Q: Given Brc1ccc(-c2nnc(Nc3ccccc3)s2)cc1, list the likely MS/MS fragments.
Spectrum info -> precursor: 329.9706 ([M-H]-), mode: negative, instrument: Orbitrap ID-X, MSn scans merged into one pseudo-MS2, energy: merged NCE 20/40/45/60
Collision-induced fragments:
strong (>30%): 117.046
medium (5-30%): 41.014 78.919 329.971
weak (<5%): 40.007 194.956
